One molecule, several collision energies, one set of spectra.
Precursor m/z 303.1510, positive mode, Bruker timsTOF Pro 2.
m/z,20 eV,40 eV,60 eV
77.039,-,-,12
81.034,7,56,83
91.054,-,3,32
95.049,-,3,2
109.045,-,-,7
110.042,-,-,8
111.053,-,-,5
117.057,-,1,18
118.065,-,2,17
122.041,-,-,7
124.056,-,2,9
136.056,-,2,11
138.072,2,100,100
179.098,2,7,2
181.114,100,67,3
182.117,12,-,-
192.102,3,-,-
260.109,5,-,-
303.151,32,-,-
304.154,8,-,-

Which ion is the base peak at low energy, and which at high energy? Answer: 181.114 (C10H14FN2+) and 138.072 (C8H9FN+), respectively.
By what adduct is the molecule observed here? [M+H]+. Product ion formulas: 181.114 C10H14FN2+, 138.072 C8H9FN+, 136.056 C8H7FN+, 118.065 C8H8N+, 117.057 C8H7N+, 81.034 C5H5O+, 77.039 C6H5+. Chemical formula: C17H19FN2O2. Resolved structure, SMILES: O=C(CCc1ccco1)N1CCN(c2ccccc2F)CC1.
